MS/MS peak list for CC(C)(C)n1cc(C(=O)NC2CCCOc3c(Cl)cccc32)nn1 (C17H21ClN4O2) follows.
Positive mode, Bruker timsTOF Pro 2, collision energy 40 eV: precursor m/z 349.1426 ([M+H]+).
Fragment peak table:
strong (>30%): 181.0419 146.0733 145.0653
medium (5-30%): 125.0158 117.0703 113.0462 68.0133
CCS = 186.0
